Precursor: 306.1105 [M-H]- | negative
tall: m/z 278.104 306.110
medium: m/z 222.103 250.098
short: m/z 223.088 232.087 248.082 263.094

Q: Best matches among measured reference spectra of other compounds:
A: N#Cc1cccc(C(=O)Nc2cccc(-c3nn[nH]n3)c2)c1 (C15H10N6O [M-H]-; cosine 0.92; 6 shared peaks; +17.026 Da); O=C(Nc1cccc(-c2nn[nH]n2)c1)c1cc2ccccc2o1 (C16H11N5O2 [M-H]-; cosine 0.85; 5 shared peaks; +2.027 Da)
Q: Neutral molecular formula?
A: C15H13N7O
Q: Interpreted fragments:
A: 223.088 C14H11N2O-; 222.103 C14H12N3-
Q: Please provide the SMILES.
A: O=C(Nc1cccc(-c2nnn[nH]2)c1)c1ccnc(C2CC2)n1
Q: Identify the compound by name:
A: 2-cyclopropyl-N-[3-(1H-1,2,3,4-tetrazol-5-yl)phenyl]pyrimidine-4-carboxamide
Q: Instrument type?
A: Bruker timsTOF Pro 2
Q: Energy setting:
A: 20 eV
Q: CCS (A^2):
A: 194.1
